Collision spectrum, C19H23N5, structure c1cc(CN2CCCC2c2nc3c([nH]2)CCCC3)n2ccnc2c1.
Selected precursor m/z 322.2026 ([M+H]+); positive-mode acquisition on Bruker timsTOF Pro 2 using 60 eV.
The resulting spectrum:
77.0385 5
81.0449 5
104.0497 11
105.0477 3
119.0606 6
123.0920 15
131.0608 100
134.0839 3
Ion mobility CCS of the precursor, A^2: 170.3
